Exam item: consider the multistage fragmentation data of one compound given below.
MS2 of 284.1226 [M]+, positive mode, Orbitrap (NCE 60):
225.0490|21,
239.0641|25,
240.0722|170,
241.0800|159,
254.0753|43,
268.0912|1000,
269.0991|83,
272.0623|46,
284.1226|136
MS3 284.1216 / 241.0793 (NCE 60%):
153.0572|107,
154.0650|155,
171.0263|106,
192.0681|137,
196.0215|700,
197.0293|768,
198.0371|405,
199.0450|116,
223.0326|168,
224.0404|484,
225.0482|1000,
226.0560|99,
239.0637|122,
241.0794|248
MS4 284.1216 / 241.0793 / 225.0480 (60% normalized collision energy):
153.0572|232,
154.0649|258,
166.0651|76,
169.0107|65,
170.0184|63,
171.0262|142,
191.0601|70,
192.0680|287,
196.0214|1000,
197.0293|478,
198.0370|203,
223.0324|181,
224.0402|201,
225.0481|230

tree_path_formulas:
C16H18N3S+, minus C2H5N gives C14H13N2S+, minus CH4 gives C13H9N2S+
Q: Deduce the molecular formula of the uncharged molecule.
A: C16H18N3S+
Q: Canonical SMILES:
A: CN(C)c1ccc2nc3ccc(=[N+](C)C)cc-3sc2c1
Q: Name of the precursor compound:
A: 3-N,3-N,7-N,7-N-tetramethylphenothiazin-5-ium-3,7-diamine
